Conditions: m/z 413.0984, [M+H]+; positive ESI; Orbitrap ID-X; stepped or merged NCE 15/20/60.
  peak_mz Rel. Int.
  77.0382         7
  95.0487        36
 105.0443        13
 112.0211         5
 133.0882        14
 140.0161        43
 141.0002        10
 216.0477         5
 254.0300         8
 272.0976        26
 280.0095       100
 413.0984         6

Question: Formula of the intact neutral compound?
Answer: C21H20N2O3S2
Question: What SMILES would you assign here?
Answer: CN(c1ccsc1C(=O)Nc1ccc2c(c1)CCC2)S(=O)(=O)c1ccccc1
